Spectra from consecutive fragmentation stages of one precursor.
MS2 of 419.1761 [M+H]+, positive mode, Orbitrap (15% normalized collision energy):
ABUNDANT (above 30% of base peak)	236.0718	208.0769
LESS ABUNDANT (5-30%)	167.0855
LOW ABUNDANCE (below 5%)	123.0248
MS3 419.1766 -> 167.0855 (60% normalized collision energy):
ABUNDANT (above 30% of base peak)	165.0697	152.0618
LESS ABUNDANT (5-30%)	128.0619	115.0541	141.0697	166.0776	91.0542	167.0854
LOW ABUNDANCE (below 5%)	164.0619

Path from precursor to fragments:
C25H24FN2O3+ -(C12H13FN2O3)-> C13H11+
Molecular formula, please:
C25H23FN2O3
SMILES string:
O=C(NCc1ccc(-c2ccccc2)cc1)C1CC(O)CN1C(=O)c1ccc(F)cc1
